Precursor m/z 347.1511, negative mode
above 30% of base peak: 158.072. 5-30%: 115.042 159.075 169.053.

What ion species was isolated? [M-H]-
Molecular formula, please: C20H20N4O2
Annotated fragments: 169.053 C9H5N4-; 158.072 C9H8N3-; 115.042 C8H5N-
Structure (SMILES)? Cc1ccccc1C(C(=O)O)N1CCn2c(nnc2-c2ccccc2)C1
Instrument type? Bruker timsTOF Pro 2
CE: 60 eV
Collision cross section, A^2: 213.8
